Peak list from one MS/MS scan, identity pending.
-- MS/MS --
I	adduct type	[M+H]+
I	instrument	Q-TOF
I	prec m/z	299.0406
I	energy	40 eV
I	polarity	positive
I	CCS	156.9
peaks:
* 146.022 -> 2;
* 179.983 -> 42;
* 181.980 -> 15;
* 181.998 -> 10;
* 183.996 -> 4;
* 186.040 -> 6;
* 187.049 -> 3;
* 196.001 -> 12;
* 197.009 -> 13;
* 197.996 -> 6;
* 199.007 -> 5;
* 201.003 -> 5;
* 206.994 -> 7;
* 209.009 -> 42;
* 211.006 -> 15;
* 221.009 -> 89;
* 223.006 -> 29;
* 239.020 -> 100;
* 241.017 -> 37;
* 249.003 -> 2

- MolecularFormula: C10H10ClF3N2O3
- Inferred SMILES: COC(=O)C(O)CNc1ncc(C(F)(F)F)cc1Cl
- Which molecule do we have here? methyl 3-{[3-chloro-5-(trifluoromethyl)pyridin-2-yl]amino}-2-hydroxypropanoate
